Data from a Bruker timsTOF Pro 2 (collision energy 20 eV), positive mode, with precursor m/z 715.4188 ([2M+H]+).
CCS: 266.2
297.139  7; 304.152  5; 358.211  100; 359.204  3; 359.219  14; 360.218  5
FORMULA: C20H27N3O3
FRAGMENTS: 358.211 C20H28N3O3+
